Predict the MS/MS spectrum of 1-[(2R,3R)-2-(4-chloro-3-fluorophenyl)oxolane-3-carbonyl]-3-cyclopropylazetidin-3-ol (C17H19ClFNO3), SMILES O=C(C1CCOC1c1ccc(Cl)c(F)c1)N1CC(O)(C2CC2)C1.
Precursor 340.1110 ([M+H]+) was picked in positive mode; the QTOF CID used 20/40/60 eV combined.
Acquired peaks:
DOMINANT [above 30% of base peak] | 140.071, 340.112
INTERMEDIATE [5-30%] | 254.074, 79.055, 143.006, 77.039, 96.081, 86.024
MINOR [below 5%] | 182.118, 81.058, 170.017, 94.065, 114.091, 69.034, 83.050, 80.050, 98.024, 146.053
